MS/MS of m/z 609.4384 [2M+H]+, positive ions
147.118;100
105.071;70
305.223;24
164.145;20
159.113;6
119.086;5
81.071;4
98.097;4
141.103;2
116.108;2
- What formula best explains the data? C18H28N2O2
- Fragmentation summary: 305.223 C18H29N2O2+, 164.145 C11H18N+, 159.113 C7H15N2O2+, 147.118 C11H15+, 119.086 C9H11+, 98.097 C6H12N+, 81.071 C6H9+
- Suggested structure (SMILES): Cc1cccc(C(C)(C)CNC(=O)NC2CCC(O)CC2)c1
- Instrument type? Bruker timsTOF Pro 2
- Which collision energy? 60 eV
- CCS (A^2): 262.8
